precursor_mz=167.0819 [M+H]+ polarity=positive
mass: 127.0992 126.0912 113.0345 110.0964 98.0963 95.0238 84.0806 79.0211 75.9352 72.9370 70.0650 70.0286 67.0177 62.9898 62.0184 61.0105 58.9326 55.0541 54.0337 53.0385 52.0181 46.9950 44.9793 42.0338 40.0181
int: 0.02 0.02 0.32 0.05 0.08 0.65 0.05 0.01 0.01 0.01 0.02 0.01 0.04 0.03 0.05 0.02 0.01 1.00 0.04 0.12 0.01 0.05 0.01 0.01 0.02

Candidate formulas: C8H10N2O2 (+2.4 ppm), C5H11FN2O3 (-4.5 ppm)
Suggest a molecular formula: C8H10N2O2
Key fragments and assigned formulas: 113.0345 C4H5N2O2+, 95.0238 C4H3N2O+, 55.0541 C4H7+, 53.0385 C4H5+
Which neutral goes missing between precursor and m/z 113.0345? C4H6
Connectivity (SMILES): O=C(O)c1ccnn1CC1CC1
Which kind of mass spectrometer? Orbitrap ID-X
Energy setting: 60% (normalized)
